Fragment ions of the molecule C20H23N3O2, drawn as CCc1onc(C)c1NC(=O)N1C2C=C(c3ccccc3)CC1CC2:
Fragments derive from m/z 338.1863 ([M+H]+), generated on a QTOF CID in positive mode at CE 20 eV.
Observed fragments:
338.187/42
241.134/4
212.108/22
186.128/100
169.102/45
129.071/3
123.056/4
105.070/2
91.055/17
Ion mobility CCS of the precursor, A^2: 185.3
